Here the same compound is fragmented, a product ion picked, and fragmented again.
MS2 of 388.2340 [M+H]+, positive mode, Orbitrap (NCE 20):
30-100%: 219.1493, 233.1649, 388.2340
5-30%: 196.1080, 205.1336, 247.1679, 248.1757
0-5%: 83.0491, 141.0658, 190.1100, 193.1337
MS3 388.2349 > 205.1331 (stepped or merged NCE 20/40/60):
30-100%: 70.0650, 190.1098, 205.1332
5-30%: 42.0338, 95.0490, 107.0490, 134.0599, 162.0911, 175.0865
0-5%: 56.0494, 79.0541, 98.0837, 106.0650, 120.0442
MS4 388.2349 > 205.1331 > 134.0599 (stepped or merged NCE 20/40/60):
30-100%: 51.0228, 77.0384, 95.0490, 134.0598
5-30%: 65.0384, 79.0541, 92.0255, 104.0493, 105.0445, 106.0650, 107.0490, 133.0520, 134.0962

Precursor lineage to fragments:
C20H30N5O3+ -(C8H13N3O2)-> C12H17N2O+ -(C4H9N)-> C8H8NO+
1. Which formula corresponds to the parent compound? C20H29N5O3
2. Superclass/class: Diazinanes / Piperazines
3. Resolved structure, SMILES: COc1ccccc1N1CCN(CCCNc2cc(=O)n(C)c(=O)n2C)CC1
4. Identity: urapidil
